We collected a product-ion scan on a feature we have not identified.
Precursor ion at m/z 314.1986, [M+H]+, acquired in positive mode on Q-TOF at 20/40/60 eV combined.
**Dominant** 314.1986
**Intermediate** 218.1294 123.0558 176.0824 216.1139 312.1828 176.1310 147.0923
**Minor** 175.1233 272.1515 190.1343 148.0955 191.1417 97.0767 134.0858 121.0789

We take [M+H]+, so the intact neutral weighs 314.1986 - 1.0073 = 313.1913 Da.
How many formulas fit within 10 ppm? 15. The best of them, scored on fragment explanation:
C14H24FN5O2 -0.3 ppm, 43%
C15H28N3O2P -1.9 ppm, 43%
C9H25ClFN9 +2.5 ppm, 85%
C17H23N5O +3.4 ppm, 88%
C14H27N5OS -7.4 ppm, 40%
Formula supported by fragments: C17H23N5O, +3.4 ppm, RDBE 9.
Taking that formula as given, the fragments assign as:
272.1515 C14H18N5O+, loss of C3H6
218.1294 C12H16N3O+, loss of C5H8N2
216.1139 C12H14N3O+, loss of C5H10N2
190.1343 C11H16N3+, loss of C6H8N2O
176.1310 C11H16N2+, loss of C6H8N3O
176.0824 C9H10N3O+, loss of C8H14N2
175.1233 C11H15N2+, loss of C6H9N3O
147.0923 C9H11N2+, loss of C8H13N3O
123.0558 C6H7N2O+, loss of C11H17N3
Q: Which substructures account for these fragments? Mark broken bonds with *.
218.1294 *C(=O)NCc1cc(C)nc(N2CCCC2)c1
216.1139 *C(=O)NCc1cc(C)nc(N2CCCC2)c1
190.1343 *NCc1cc(C)nc(N2CCCC2)c1
176.1310 *Cc1cc(C)nc(N2CCCC2)c1
Identified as Cc1cc(CNC(=O)c2cc(C)nn2C)cc(N2CCCC2)n1 (molecular formula C17H23N5O).
